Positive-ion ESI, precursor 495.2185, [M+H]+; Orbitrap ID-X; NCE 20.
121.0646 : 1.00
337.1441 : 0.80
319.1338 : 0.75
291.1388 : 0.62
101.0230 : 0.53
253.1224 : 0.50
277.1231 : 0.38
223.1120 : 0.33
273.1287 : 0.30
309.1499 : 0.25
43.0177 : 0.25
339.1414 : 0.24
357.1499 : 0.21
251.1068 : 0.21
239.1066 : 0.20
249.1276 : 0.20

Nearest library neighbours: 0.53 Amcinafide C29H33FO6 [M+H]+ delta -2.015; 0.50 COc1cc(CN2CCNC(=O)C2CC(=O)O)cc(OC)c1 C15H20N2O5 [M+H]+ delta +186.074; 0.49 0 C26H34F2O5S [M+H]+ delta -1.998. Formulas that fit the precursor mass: C26H32F2O7 (-0.8 ppm), C32H31ClN2O (-2.6 ppm), C18H24F6N10 (+4.6 ppm); 154 CHNOPSFCl formulas within 5 ppm. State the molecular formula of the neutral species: C26H32F2O7. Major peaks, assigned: 337.1441 C18H22FO5+, 319.1338 C18H20FO4+, 121.0646 C8H9O+. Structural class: Pregnane steroids. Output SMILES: CC(=O)OCC(=O)C12OC(C)(C)OC1CC1C3CC(F)C4=CC(=O)C=CC4(C)C3(F)C(O)CC12C. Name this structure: fluocinonide.
